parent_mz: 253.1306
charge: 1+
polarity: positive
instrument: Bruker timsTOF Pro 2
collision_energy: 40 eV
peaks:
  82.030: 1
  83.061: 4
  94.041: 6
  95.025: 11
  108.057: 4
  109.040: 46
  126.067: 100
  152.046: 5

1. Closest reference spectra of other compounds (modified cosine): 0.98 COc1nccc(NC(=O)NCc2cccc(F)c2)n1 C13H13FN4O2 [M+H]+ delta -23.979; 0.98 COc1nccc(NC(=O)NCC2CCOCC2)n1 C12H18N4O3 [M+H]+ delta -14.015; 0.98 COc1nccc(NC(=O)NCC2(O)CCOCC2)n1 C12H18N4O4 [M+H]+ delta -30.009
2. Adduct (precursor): [M+H]+
3. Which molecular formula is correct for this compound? C11H16N4O3
4. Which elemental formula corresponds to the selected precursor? C11H17N4O3+
5. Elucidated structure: COc1nccc(NC(=O)NCC2CCCO2)n1
